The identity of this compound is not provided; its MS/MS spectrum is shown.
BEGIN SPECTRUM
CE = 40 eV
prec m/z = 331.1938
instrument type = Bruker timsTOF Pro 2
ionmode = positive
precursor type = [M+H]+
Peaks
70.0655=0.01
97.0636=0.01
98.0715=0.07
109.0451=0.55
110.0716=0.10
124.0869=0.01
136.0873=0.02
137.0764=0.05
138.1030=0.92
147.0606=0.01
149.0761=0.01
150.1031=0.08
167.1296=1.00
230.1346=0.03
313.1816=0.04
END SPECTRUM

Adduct [M+H]+ -> M = 331.1938 - 1.0073 = 330.1865 Da
formula_candidates=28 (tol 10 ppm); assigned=C18H23FN4O; error=+2.8 ppm; rdbe=9
Breaking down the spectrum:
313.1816 C18H22FN4+, loss of water (H2O)
167.1296 C8H15N4+, loss of C10H9FO
138.1030 C7H12N3+, loss of C11H12FNO
137.0764 C9H10F+, loss of C9H14N4O
110.0716 C5H8N3+, loss of C13H16FNO
109.0451 C7H6F+, loss of C11H18N4O; fluorobenzyl
98.0715 C4H8N3+, loss of C14H16FNO
Interpreted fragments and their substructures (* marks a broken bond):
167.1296 *N1CCCC(c2nncn2C)C1
137.0764 *C(C)Cc1cccc(F)c1
109.0451 *Cc1cccc(F)c1
98.0715 *C(*)c1nncn1C
The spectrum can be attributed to 3-(3-fluorophenyl)-2-methyl-1-[3-(4-methyl-4H-1,2,4-triazol-3-yl)piperidin-1-yl]propan-1-one, C18H23FN4O, CC(Cc1cccc(F)c1)C(=O)N1CCCC(c2nncn2C)C1.
Exact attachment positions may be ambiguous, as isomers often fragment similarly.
